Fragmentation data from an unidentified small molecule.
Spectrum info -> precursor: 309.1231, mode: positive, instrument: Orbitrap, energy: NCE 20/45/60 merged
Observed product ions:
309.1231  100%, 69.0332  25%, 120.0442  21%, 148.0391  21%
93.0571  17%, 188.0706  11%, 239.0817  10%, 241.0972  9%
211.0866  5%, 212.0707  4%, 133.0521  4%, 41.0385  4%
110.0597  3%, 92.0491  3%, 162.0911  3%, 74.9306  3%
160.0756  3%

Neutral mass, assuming [M+H]+: 309.1231 - 1.0073 = 308.1158 Da.
Note: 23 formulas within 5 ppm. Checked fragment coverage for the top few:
C8H14F2N8O3 +0.4 ppm, 84%
C18H16N2O3 -0.9 ppm, 98%
C12H17N6O2P +2.5 ppm, 98%
C11H13FN8O2 +4.1 ppm, 98%
Result: C18H16N2O3 (-0.9 ppm, RDBE 12). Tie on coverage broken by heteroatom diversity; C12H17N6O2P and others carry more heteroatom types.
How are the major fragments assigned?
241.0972 C14H13N2O2+, loss of C4H4O
239.0817 C14H11N2O2+, loss of C4H6O
212.0707 C13H10NO2+, loss of C5H7NO
211.0866 C13H11N2O+, loss of C5H6O2
188.0706 C11H10NO2+, loss of C7H7NO
148.0391 C8H6NO2+, loss of C10H11NO
120.0442 C7H6NO+, loss of C11H11NO2
93.0571 C6H7N+, loss of C12H10NO3
69.0332 C4H5O+, loss of C14H12N2O2
Formula C18H16N2O3 - structure O1c2ccc(C)cc2NC(=O)c2cc(NC(=O)C3CC3)ccc21.
